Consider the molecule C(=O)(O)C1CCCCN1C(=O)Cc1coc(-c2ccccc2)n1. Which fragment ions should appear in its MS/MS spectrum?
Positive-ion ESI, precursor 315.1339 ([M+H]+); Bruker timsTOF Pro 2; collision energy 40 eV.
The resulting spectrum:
strong (>30%): 84.081 [C5H10N+] 103.055 130.066 [C9H8N+] 158.061 [C10H8NO+]
medium (5-30%): 77.039 [C6H5+] 105.034 [C7H5O+] 110.061 [C6H8NO+] 130.087 [C6H12NO2+] 186.056 [C11H8NO2+]
weak (<5%): 128.071 [C6H10NO2+] 212.092 269.129 [C16H17N2O2+]
